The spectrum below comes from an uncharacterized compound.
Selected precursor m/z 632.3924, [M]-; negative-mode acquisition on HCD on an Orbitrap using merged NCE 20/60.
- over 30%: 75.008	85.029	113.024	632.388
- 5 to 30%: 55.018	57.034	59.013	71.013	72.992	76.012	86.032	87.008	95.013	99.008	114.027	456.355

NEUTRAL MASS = 632.3924
FORMULA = C36H56O9
RDBE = 9
NP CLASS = Terpenoids / Triterpenoids / Oleanane triterpenoids
NAME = Calenduloside E
SMILES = CC1(C)CCC2(C(=O)O)CCC3(C)C(=CCC4C5(C)CCC(OC6OC(C(=O)O)C(O)C(O)C6O)C(C)(C)C5CCC43C)C2C1
REPORTED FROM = Hedera taurica, Aralia elata, Hedera helix and 11 more
